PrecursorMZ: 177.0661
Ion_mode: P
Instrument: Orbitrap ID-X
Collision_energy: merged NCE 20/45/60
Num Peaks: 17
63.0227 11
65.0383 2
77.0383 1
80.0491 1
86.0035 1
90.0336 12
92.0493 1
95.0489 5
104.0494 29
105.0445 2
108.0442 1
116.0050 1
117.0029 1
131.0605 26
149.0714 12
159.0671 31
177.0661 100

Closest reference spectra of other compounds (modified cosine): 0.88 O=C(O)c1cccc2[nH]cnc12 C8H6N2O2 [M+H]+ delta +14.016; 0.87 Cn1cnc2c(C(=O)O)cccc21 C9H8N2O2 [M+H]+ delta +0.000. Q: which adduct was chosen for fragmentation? [M+H]+. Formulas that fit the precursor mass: C9H8N2O2 (+1.4 ppm). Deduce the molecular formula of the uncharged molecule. C9H8N2O2. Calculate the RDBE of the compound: 7. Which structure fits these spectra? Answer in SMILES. C(=O)(O)c1cccc2[nH]c(C)nc12.
